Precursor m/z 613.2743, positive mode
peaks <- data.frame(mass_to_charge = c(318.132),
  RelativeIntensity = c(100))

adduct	[2M+Na]+
neutral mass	295.1420
formula	C15H21NO5
rdbe	6
instrument	Bruker timsTOF Pro 2
collision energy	40 eV
ccs	233.2
